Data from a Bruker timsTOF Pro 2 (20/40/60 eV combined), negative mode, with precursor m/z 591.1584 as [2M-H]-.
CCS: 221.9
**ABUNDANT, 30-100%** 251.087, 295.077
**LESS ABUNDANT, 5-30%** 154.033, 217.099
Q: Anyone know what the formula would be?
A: C13H16N2O4S
Q: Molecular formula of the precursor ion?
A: C26H31N4O8S2-
Q: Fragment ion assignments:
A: 154.033 C7H8NOS-
Q: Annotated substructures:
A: carboxylic acid; amide; pyrrolidine; thiophene
Q: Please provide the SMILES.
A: CC(=O)NCc1ccc(C(=O)N2CCCC2C(=O)O)s1
